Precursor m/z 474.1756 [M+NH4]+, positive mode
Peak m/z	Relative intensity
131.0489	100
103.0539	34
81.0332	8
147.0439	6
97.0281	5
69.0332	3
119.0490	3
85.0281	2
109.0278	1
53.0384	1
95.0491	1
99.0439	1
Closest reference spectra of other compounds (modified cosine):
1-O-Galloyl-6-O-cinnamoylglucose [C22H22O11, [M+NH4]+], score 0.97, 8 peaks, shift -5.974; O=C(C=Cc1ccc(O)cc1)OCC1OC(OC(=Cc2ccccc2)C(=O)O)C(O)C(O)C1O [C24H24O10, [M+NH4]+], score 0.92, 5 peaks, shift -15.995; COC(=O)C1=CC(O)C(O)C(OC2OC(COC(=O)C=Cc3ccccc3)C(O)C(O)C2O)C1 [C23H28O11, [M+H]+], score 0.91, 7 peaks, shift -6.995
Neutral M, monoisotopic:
456.1420
What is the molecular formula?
C24H24O9
Diagnostic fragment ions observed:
147.0439 = coumaroyl acylium
What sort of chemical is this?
Cinnamic acids and derivatives / Cinnamic acid esters
Q: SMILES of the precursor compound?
O=C(C=Cc1ccc(O)cc1)OCC1OC(OC(=O)C=Cc2ccccc2)C(O)C(O)C1O
MS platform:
Orbitrap ID-X
Which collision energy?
60% (normalized)
